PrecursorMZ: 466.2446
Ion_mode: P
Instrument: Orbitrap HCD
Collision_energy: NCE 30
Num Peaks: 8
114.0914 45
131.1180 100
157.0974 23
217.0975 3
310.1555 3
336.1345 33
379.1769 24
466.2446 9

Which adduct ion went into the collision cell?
[M+H]+
exact_mass_neutral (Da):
465.2376
Best-fit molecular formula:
C25H31N5O4
SMILES:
O=C(NCCN1CCOCC1)Nc1ccc(C(=O)C=Cc2cccc(N3CCOCC3)n2)cc1
